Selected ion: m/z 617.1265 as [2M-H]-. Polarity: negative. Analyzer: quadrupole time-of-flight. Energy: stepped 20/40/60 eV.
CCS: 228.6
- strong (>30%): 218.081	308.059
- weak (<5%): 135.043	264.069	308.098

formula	C14H15NO5S
fragments	308.059 C14H14NO5S-; 264.069 C13H14NO3S-; 218.081 C12H12NO3-
groups	carboxylic acid, amide, thioether, benzene ring
smiles	O=C(NC1(C(=O)O)CCSC1)c1cccc2c1OCCO2
